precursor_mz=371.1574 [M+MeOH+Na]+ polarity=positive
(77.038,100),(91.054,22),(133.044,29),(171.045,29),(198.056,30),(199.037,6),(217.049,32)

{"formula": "C17H20N2O4", "fragments": "199.037 C10H8NaO3+, 198.056 C12H8NO2+, 171.045 C11H7O2+, 91.054 C7H7+, 77.038 C6H5+", "smiles": "O=C(NCC(=O)N1CCC(C(=O)O)(c2ccccc2)C1)C1CC1", "instrument": "Bruker timsTOF Pro 2", "collision_energy": "60 eV", "ccs": "185.2"}
